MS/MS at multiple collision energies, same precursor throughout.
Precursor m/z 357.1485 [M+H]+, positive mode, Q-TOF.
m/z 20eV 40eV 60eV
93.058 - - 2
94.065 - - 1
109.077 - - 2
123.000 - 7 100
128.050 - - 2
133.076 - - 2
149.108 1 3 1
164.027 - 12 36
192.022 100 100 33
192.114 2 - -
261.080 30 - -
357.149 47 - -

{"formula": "C19H21ClN4O", "smiles": "Cc1n[nH]c(C)c1C1CCCN1C(=O)c1c(Cl)c2ccccc2n1C", "name": "3-chloro-2-[2-(3,5-dimethyl-1H-pyrazol-4-yl)pyrrolidine-1-carbonyl]-1-methyl-1H-indole"}
